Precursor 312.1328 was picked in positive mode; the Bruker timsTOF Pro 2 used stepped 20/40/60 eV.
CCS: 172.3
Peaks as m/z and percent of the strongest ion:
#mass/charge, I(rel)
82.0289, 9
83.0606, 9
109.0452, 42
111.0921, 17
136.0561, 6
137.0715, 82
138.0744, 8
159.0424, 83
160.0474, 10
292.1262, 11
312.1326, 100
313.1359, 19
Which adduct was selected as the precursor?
[M+H]+
Formula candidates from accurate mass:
C15H16F3N3O (+3.1 ppm), C13H13N9O (+3.9 ppm), C13H21N5S2 (+5.4 ppm), C10H17N9OS (-6.9 ppm), C11H23FN3O2PS (+7.3 ppm); 36 CHNOPSFCl formulas within 10 ppm
Assigned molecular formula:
C15H16F3N3O
Peak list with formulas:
292.1262 C15H16F2N3O+; 159.0424 C8H6F3+; 137.0715 C7H9N2O+; 111.0921 C6H11N2+; 109.0452 C7H6F+
Best-matching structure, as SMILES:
c1ccc(C(F)(F)F)c(CNC(=O)c2cn(C)nc2CC)c1
